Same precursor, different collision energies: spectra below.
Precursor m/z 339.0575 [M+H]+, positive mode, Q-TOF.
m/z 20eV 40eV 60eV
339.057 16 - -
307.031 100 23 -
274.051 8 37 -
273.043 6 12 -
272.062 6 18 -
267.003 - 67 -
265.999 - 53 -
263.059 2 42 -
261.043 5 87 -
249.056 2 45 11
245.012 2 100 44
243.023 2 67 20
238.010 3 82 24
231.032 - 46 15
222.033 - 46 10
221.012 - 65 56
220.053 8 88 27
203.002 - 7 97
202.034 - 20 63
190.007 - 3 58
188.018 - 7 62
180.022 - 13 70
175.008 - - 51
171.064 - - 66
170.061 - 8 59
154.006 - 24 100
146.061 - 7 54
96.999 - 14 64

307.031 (C14H12ClN2O2S+) is most intense at low collision energy but is overtaken by 154.006 (C7H5ClNO+) at high collision energy.
Formula: C15H15ClN2O3S
Smiles: COCc1ncc(C(=O)N2CC(C)Oc3c(Cl)cccc32)s1
